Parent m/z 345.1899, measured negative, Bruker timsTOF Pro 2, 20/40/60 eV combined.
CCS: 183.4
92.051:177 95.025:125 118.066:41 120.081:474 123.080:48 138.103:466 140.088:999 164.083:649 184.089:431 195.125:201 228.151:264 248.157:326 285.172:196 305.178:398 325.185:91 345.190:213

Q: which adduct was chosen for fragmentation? [M-H]-. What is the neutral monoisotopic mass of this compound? 346.1980. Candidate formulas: C16H25F3N4O (-2.5 ppm), C11H28F2N6O2S (+2.7 ppm), C13H29ClF2N4O2 (+7.1 ppm), C15H30ClF3N2O (-7.8 ppm); 34 CHNOPSFCl formulas within 10 ppm. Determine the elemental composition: C16H25F3N4O. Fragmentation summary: 305.178 C16H22FN4O-; 285.172 C16H21N4O-; 195.125 C9H15N4O-; 164.083 C8H10N3O-; 140.088 C8H11FN-; 138.103 C7H12N3-; 120.081 C8H10N-; 92.051 C6H6N-. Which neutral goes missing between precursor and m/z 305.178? F2H2. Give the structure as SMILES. CC(C)c1nn(C)cc1NC(=O)N(C)C1CCCCC1C(F)(F)F.
